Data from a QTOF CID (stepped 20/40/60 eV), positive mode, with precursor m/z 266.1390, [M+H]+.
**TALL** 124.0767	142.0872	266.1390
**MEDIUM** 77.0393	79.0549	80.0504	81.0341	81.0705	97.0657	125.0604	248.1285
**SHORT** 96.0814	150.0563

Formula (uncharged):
C14H19NO4
Molecular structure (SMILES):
O=C(O)C1CC2CCC1N2C(=O)C1CC2CCC1O2
